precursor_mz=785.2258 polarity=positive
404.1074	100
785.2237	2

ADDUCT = [2M+Na]+
NEUTRAL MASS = 381.1181
FORMULA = C17H23N3O3S2
FRAGMENTS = 404.1074 C17H23N3NaO3S2+
RDBE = 8
INSTRUMENT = Bruker timsTOF Pro 2
COLLISION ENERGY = 20 eV
CCS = 271.1
